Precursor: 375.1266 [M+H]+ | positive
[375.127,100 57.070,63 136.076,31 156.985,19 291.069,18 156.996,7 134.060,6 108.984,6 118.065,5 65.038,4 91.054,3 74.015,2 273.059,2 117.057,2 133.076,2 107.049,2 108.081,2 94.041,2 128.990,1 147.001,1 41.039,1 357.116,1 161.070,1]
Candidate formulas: C10H18ClF3N8O2 (0.0 ppm), C19H20FN2O3P (-0.6 ppm), C20H20ClFN2O2 (-1.1 ppm); 59 CHNOPSFCl formulas within 5 ppm. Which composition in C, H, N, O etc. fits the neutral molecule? C20H20ClFN2O2. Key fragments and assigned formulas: 291.069 C15H13ClFN2O+, 156.985 C7H3ClFO+, 57.070 C4H9+. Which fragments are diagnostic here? 91.054 = benzyl/tropylium, 57.070 = butyl cation. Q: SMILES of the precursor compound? CC(C)(C)C(=O)N1CCc2ccc(NC(=O)c3ccc(F)cc3Cl)cc21. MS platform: Orbitrap ID-X, MSn scans merged into one pseudo-MS2. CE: NCE 20/40/45/60 merged.
